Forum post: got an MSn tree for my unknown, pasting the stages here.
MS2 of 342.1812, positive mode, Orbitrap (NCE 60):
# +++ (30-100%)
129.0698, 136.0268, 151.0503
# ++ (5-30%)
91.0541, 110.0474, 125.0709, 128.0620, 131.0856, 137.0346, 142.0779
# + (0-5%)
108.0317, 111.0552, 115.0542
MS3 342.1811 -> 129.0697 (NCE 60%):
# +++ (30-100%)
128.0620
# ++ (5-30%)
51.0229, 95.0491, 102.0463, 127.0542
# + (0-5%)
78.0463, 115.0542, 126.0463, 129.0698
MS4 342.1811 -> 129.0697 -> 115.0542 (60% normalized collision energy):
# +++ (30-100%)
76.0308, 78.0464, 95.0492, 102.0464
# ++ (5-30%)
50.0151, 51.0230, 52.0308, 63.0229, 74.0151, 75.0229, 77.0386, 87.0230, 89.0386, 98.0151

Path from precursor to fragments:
C19H24N3O3+ -(C9H15N3O3)-> C10H9+ -(CH2)-> C9H7+
{"adduct": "[M+H]+", "formula": "C19H23N3O3", "smiles": "COc1ccc(NC(=O)NC(CC2CCOC2)c2ccccc2)cn1"}
